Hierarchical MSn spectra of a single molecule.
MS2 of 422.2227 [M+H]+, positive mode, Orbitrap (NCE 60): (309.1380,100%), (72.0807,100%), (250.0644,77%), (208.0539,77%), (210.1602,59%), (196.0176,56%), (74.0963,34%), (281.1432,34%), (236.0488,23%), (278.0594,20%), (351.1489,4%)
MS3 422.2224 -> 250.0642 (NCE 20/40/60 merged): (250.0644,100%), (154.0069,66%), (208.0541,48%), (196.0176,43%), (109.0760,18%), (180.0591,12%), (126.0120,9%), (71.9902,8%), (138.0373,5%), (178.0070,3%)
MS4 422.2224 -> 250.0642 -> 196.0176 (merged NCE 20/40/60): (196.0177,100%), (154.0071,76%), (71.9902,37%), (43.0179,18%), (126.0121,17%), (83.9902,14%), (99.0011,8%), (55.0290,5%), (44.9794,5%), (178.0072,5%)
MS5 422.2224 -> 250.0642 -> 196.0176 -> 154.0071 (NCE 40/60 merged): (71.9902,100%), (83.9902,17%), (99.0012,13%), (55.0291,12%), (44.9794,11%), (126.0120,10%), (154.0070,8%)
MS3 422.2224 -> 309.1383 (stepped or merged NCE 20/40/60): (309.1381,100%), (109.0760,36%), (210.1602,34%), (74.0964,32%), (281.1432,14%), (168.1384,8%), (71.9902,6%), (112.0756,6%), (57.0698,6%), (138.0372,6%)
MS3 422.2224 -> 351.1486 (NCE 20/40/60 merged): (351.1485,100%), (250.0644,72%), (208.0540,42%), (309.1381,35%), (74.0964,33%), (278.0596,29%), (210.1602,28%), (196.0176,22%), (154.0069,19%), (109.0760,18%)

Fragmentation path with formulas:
C20H32N5O3S+ -(C9H20N2O)-> C11H12N3O2S+ -(C4H6)-> C7H6N3O2S+ -(C2H2O)-> C5H4N3OS+
C20H32N5O3S+ -(C6H11NO)-> C14H21N4O2S+
C20H32N5O3S+ -(C4H9N)-> C16H23N4O3S+
Molecular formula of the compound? C20H31N5O3S. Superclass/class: Organonitrogen compounds / N-arylamides. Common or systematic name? N-BUTYL-1-[4-ACETAMIDO-5-(PYRROLIDINE-1-CARBONYL)-1,3-THIAZOL-2-YL]PIPERIDINE-4-CARBOXAMIDE. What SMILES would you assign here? CCCCNC(=O)C1CCN(c2nc(NC(C)=O)c(C(=O)N3CCCC3)s2)CC1.
